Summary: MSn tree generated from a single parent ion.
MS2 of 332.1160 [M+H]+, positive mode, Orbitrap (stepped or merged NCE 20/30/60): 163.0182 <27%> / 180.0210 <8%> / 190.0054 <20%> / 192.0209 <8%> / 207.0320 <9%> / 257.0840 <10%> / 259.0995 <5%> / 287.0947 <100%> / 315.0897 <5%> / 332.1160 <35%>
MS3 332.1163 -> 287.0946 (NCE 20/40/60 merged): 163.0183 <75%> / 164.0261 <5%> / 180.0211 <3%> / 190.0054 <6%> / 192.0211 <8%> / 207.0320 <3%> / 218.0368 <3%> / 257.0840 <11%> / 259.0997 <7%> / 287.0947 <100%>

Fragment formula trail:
C17H19ClN3O2+ -(CH3NO)-> C16H16ClN2O+
Empirical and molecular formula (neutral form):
C17H18ClN3O2
What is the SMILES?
NC(=O)C1(NC(=O)c2ccc(Cl)c3ncccc23)CCCCC1
